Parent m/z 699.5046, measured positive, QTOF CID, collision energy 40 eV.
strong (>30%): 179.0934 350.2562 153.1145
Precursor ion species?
[2M+H]+
What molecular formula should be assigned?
C18H31N5O2
2D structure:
CCOC1CC(NC(=O)NCCc2nnc3n2CCC3)C1(CC)CC
